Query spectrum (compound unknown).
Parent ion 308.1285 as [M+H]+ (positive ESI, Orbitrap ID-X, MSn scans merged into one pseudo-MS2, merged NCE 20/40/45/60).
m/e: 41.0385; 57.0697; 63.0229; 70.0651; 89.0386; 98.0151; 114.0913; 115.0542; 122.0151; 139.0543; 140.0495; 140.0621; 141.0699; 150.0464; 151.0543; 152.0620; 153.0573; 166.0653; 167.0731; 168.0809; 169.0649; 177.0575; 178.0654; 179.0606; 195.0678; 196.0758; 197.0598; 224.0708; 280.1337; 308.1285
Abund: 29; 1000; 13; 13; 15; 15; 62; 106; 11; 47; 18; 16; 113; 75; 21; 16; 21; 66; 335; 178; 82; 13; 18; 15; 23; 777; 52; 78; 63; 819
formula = C19H17NO3
rdbe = 12
groups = amide, ketone, benzene ring
smiles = CC(C)(C)C(=O)Nc1ccc2c(c1)C(=O)C(=O)c1ccccc1-2
name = Propanamide, N-(9,10-dihydro-9,10-dioxo-2-phenanthrenyl)-2,2-dimethyl-
